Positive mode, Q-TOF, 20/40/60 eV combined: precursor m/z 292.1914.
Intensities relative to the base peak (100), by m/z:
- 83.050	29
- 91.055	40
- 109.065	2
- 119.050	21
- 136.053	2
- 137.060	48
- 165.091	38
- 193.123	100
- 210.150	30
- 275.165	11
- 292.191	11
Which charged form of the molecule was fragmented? [M+H]+
Determine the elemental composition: C17H25NO3
Major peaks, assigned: 210.150 C12H20NO2+, 193.123 C12H17O2+, 165.091 C10H13O2+, 137.060 C8H9O2+, 91.055 C7H7+
Informative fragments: 91.055 = benzyl/tropylium
Structure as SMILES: CCOc1ccc(CCNC(=O)C2CC2C)cc1OCC
Best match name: N-[2-(3,4-diethoxyphenyl)ethyl]-2-methylcyclopropane-1-carboxamide
